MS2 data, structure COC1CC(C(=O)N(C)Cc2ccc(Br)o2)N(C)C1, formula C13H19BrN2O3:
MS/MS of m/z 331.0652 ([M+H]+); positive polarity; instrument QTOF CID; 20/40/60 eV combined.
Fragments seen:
m/z & RelativeIntensity & ion \\
82.066 & 71.4 & C5H8N+ \\
114.092 & 100.0 & C6H12NO+ \\
130.950 & 32.9 & C4H4Br+ \\
158.945 & 55.4 & C5H4BrO+ \\
171.113 & 7.6 & C8H15N2O2+ \\
331.066 & 30.8 & C13H20BrN2O3+ \\
